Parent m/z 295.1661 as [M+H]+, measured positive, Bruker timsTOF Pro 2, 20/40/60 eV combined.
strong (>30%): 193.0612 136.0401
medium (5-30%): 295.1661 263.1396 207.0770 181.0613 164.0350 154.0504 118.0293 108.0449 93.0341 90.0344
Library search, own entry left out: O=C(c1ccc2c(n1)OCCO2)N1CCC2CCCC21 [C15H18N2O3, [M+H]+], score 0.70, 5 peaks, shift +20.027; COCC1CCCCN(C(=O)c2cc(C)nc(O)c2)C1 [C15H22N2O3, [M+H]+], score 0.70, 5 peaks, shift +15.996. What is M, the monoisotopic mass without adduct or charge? 294.1580. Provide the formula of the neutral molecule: C15H22N2O4. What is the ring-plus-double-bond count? 6. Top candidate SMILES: COC(CNC(=O)c1ccc(C(=O)O)c(C)n1)C(C)(C)C.
